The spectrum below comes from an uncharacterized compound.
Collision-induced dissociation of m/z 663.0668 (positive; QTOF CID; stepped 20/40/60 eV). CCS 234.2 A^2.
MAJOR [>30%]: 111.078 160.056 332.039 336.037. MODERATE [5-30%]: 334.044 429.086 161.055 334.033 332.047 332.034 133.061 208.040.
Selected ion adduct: [2M+H]+. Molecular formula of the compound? C13H15Cl2N3OS. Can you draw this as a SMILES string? Cc1nnc(CS(=O)C(C)c2ccc(Cl)c(Cl)c2)n1C.
